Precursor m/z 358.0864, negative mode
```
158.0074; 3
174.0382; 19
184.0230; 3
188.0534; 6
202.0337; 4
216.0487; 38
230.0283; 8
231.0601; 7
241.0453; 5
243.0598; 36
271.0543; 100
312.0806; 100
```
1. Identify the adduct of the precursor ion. [M+HCOO]-
2. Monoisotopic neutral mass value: 313.0885
3. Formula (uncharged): C16H15N3O2S
4. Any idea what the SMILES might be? Cc1nc(-c2ccc(C(=O)N3CC(O)(CC#N)C3)cc2)cs1
5. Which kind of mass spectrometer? Bruker timsTOF Pro 2
6. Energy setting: 20/40/60 eV combined
7. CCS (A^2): 194.5
